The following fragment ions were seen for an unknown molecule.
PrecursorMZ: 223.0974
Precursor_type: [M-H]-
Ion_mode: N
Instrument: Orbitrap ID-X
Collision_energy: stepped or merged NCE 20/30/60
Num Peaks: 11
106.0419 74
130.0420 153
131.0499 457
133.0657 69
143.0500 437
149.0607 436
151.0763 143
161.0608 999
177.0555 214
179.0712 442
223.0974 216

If [M-H]- is correct, the neutral compound is 223.0974 + 1.0073 = 224.1047 Da.
4 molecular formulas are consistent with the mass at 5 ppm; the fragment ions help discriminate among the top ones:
C10H18F2OS +0.2 ppm, 19%
C12H16O4 -0.8 ppm, 87%
C7H17ClN4O2 +3.0 ppm, 29%
C6H17N4O3P +3.8 ppm, 67%
Going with C12H16O4 here - most fragments fit it, -0.8 ppm off, RDBE 5.
Major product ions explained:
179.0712 C10H11O3-, loss of C2H4O
177.0555 C10H9O3-, loss of C2H6O
161.0608 C10H9O2-, loss of C2H6O2
149.0607 C9H9O2-, loss of C3H6O2
143.0500 C10H7O-, loss of C2H8O3
131.0499 C9H7O-, loss of C3H8O3
130.0420 C9H6O-, loss of C3H9O3
Which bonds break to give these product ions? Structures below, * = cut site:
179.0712 *C(O)C=Cc1cccc(O)c1CO
177.0555 *C(O)C=Cc1cccc(O)c1CO
149.0607 *C=Cc1cccc(O)c1CO
Biosynthetic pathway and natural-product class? Polyketides; Aromatic polyketides
Give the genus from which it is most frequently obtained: Sordaria
Assigned: Sordariol / C12H16O4 / CC(O)C(O)C=Cc1cccc(O)c1CO
